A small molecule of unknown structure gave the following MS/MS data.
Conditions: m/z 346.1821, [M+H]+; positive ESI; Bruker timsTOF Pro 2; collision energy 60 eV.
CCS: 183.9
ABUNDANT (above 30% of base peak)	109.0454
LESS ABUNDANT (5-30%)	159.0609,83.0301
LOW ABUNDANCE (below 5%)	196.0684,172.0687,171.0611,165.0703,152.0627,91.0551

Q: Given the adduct [M+H]+, what is the neutral mass? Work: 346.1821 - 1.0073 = 345.1748 Da.
Exam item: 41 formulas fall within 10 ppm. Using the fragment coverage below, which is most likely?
C20H24FNO3 +2.3 ppm, 93%
C18H21F2N5 -4.9 ppm, 93%
C14H25FN5O2P +5.3 ppm, 90%
Explained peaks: C20H24FNO3 ties C18H21F2N5. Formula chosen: C20H24FNO3 (+2.3 ppm, RDBE 9).
Major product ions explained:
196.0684 C14H9F+, loss of C6H16NO3
165.0703 C13H9+, loss of C7H16FNO3
109.0454 C7H6F+, loss of C13H19NO3; fluorobenzyl
Substructure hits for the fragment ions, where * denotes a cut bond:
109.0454 *Cc1ccccc1F
Verdict: OC1(CNCc2cccc(OCc3ccccc3F)c2)CCOCC1 (formula C20H24FNO3).
